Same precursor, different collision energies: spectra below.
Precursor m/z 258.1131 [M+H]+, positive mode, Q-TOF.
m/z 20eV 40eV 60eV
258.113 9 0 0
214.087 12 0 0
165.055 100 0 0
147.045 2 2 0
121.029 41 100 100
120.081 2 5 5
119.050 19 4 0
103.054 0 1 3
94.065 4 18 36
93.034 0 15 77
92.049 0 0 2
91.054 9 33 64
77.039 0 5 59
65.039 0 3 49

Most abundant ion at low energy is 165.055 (C9H9O3+); at high energy it is 121.029 (C7H5O2+).
Which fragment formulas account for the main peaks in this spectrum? 214.087 C13H12NO2+, 165.055 C9H9O3+, 121.029 C7H5O2+, 119.050 C8H7O+, 94.065 C6H8N+, 93.034 C6H5O+, 91.054 C7H7+, 77.039 C6H5+. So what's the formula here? C15H15NO3. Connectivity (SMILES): O=C(Nc1ccccc1)c1ccccc1OCCO.
